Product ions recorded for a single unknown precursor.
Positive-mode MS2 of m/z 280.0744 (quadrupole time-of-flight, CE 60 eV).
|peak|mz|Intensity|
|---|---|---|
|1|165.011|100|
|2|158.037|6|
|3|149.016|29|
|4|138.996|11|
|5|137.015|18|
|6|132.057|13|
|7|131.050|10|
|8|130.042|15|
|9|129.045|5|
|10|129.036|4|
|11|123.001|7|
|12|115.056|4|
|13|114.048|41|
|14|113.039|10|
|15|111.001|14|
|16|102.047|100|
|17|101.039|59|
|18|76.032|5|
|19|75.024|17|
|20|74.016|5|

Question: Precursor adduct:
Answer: [M+H]+
Question: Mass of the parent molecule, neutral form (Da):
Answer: 279.0662
Question: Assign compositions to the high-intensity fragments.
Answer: 165.011 C9H6ClO+; 149.016 C9H6Cl+; 137.015 C8H6Cl+; 114.048 C9H6+; 111.001 C6H4Cl+; 102.047 C8H6+; 101.039 C8H5+; 75.024 C6H3+
Question: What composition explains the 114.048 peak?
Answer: C9H6+
Question: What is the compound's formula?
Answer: C14H14ClNO3
Question: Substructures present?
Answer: amide; benzene ring; morpholine; aryl chloride
Question: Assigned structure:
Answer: O=C(C1=Cc2cc(Cl)ccc2OC1)N1CCOCC1
